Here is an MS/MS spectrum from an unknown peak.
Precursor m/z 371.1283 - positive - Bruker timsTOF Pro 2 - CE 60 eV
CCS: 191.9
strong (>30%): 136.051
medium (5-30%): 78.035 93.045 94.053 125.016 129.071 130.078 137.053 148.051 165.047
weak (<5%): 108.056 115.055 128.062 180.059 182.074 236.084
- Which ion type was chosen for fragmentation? [M+H]+
- Predicted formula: C19H19ClN4O2
- Connectivity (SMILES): O=C(CCn1nc2ccccn2c1=O)N1CCC(c2ccc(Cl)cc2)C1
